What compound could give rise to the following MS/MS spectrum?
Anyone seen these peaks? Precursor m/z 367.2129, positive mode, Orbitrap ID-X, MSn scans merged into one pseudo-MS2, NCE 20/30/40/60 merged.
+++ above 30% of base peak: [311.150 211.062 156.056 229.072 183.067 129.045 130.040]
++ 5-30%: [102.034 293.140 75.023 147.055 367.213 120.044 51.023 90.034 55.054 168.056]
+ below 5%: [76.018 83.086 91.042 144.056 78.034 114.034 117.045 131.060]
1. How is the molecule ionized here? [M+H]+
2. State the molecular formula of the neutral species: C21H26N4O2
3. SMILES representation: CCC(C)OC(=O)c1c(N)n(C2CCCCC2)c2nc3ccccc3nc12
